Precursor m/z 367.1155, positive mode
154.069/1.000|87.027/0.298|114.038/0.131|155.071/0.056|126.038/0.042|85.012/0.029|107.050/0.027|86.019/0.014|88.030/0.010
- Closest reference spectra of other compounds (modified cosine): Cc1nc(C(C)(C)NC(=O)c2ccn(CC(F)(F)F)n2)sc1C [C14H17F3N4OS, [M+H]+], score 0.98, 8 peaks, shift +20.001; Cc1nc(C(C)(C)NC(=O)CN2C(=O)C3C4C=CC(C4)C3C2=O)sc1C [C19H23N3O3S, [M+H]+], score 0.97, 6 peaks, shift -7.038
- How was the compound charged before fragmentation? [M+H]+
- Formulas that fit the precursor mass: C17H22N2O3S2 (+2.8 ppm), C11H22ClF3N4O2S (-6.0 ppm), C12H12F2N10O2 (-8.3 ppm), C9H21F2N4O7P (-9.2 ppm); 126 CHNOPSFCl formulas within 10 ppm
- Determine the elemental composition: C17H22N2O3S2
- Identify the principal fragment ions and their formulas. 154.069 C8H12NS+; 114.038 C5H8NS+
- What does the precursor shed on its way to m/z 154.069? C9H11NO3S
- Structure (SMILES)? Cc1ccc(S(C)(=O)=O)cc1C(=O)NC(C)(C)c1nc(C)c(C)s1
- Instrument: Bruker timsTOF Pro 2
- CE: 60 eV
- Collision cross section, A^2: 191.8
